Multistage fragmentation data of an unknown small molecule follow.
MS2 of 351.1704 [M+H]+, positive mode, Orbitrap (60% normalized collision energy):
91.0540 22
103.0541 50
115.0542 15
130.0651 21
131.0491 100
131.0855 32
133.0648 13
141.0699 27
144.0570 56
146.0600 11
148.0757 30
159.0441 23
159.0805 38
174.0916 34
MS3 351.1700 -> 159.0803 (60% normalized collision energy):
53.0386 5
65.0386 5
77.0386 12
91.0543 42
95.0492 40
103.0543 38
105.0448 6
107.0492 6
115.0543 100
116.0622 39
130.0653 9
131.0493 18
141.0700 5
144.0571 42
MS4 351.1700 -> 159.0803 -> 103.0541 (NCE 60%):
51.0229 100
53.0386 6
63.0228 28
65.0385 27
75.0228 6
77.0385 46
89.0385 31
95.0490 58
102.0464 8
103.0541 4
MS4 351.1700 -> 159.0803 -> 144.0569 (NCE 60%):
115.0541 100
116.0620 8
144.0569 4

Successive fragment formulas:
C21H23N2O3+ -(C10H12N2O2)-> C11H11O+ -(C3H4O)-> C8H7+
C21H23N2O3+ -(C10H12N2O2)-> C11H11O+ -(CH3)-> C10H8O+
So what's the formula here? C21H22N2O3
Translate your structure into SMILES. NC(=O)c1ccccc1CCC(=O)N1Cc2ccc(O)cc2C2(CC2)C1
